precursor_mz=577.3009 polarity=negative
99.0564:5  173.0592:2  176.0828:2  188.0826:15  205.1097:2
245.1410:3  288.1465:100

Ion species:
[2M-H]-
Determine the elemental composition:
C14H19N5O2
Parent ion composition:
C28H37N10O4-
Assign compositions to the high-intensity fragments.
288.1465 C14H18N5O2-; 188.0826 C10H10N3O-; 99.0564 C4H7N2O-
Tentative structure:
Cc1nc2c(c(C)c1CNC(=O)NC1CC1)c(=O)[nH]n2C
Instrument:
Bruker timsTOF Pro 2
Collision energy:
20/40/60 eV combined
Collision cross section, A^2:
229.5
